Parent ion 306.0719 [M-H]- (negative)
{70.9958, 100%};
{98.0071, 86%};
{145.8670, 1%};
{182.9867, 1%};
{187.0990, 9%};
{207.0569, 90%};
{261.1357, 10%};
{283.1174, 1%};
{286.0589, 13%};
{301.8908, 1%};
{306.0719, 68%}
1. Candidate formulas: C14H14FN3O2S (+0.3 ppm), C12H16F2NO4P (+2.2 ppm), C9H15ClFN7S (+3.1 ppm), C9H17N5O3S2 (+6.2 ppm), C9H20F2NO4PS (-8.8 ppm); 53 CHNOPSFCl formulas within 10 ppm
2. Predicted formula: C14H14FN3O2S
3. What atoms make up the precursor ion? C14H13FN3O2S-
4. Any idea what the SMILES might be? Cc1ncsc1C(=O)NCCNC(=O)c1ccccc1F
5. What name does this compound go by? 2-fluoro-N-{2-[(4-methyl-1,3-thiazol-5-yl)formamido]ethyl}benzamide
6. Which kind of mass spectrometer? Bruker timsTOF Pro 2
7. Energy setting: 20/40/60 eV combined
8. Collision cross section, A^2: 180.5
